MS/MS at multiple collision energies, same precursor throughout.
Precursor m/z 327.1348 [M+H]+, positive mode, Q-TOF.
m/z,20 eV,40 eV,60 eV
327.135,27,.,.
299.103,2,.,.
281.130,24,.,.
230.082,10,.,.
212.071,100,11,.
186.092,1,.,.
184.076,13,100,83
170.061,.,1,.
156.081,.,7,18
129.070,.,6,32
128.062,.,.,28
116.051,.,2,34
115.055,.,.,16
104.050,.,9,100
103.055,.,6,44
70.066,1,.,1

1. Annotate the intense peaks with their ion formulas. 281.130 C17H17N2O2+; 212.071 C13H10NO2+; 184.076 C12H10NO+; 156.081 C11H10N+; 116.051 C8H6N+
2. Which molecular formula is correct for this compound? C18H18N2O4
3. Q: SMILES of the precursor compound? O=C(O)C1CCCN1C(=O)c1nc(-c2ccccc2)oc1C1CC1
